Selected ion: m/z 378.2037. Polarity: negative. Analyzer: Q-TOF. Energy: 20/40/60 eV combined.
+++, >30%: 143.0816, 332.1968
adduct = [M+HCOO]-
candidate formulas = C18H27N3O3 (+0.8 ppm), C12H28N7O2P (+3.9 ppm), C11H24FN9O2 (+5.4 ppm), C16H26F3N3O (+8.1 ppm), C14H23N9O (+8.8 ppm); 16 CHNOPSFCl formulas within 10 ppm
formula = C18H27N3O3
smiles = Cc1cc(C)cc(CC(C)NC(=O)N2CC(C)OC(C(N)=O)C2)c1
